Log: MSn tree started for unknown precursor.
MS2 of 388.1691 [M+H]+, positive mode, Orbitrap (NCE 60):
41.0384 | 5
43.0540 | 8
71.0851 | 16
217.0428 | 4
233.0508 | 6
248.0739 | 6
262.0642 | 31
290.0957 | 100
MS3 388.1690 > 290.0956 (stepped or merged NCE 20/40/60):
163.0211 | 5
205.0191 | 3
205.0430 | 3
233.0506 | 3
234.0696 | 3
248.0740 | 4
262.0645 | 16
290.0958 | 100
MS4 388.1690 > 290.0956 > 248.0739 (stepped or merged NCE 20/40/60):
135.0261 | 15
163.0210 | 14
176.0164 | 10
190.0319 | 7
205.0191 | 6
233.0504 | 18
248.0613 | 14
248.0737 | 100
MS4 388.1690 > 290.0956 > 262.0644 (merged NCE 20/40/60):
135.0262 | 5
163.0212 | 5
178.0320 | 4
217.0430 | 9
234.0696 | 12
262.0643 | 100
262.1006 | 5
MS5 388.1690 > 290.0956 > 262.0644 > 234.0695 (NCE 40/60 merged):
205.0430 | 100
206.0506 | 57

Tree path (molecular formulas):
C20H26N3O3S+ -(C6H10O)-> C14H16N3O2S+ -(CH2N2)-> C13H14NO2S+
C20H26N3O3S+ -(C6H10O)-> C14H16N3O2S+ -(C2H4)-> C12H12N3O2S+ -(CO)-> C11H12N3OS+
1. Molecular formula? C20H25N3O3S
2. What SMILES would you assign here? CCC(CC)C(=O)Nc1nc(-c2ccc3c(c2)N(CC)C(=O)CO3)c(C)s1
